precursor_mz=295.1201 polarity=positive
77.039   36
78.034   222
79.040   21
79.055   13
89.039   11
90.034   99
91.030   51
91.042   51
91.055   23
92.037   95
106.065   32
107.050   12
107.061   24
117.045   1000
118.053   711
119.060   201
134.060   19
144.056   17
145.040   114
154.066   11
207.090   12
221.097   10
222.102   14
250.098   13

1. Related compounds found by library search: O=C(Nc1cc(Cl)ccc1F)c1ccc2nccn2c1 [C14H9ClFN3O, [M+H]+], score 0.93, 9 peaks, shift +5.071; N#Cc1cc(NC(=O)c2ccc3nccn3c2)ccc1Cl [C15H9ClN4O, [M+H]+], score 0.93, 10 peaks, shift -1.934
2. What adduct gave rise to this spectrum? [M+H]+
3. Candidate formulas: C9H14N10S (+1.6 ppm), C12H22O6S (-3.0 ppm), C16H14N4O2 (+3.9 ppm); 34 CHNOPSFCl formulas within 10 ppm
4. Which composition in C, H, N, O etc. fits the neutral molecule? C16H14N4O2
5. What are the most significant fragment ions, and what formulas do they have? 145.040 C8H5N2O+, 118.053 C7H6N2+, 117.045 C7H5N2+
6. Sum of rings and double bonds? 12
7. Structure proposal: Cc1cc(NC(=O)c2ccc3nccn3c2)ccc1C(N)=O
8. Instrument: Bruker timsTOF Pro 2
9. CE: 60 eV
10. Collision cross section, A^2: 171.4
